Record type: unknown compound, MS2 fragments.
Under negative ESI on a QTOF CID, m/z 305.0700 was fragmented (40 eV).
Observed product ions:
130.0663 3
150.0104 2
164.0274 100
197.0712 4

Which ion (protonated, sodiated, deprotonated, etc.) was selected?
[M-H]-
Formula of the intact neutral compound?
C15H15ClN2O3
Best-matching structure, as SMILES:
Cn1c(C(=O)NC2(C(=O)O)CCC2)c(Cl)c2ccccc21
